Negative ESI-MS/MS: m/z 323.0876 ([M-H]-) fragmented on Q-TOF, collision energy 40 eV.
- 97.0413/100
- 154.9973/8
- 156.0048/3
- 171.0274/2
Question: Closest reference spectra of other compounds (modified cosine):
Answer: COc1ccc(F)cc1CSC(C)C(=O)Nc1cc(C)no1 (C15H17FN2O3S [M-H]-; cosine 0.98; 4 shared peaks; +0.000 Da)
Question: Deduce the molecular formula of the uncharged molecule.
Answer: C15H17FN2O3S
Question: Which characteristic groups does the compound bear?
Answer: amide; methoxy; thioether; benzene ring; aryl fluoride
Question: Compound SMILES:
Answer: c1(F)cc(CSC(C)C(=O)Nc2cc(C)no2)ccc1OC
